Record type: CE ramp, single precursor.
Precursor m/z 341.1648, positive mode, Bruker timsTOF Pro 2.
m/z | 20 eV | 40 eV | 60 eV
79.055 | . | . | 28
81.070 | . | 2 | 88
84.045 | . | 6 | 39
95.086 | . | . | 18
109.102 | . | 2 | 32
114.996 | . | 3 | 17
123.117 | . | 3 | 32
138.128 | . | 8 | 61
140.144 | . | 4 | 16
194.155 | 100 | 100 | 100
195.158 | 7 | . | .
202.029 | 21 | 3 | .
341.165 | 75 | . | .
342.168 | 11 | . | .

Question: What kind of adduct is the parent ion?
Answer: [M+H]+
Question: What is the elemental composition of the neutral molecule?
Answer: C15H24N4O3S
Question: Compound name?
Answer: rac-1-{3-[(3aR,6aR)-3,3-dimethyl-octahydrocyclopenta[b]pyrrol-1-yl]-3-oxopropyl}-1H-pyrazole-4-sulfonamide
Question: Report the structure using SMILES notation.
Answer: CC1(C)CN(C(=O)CCn2cc(S(N)(=O)=O)cn2)C2CCCC21
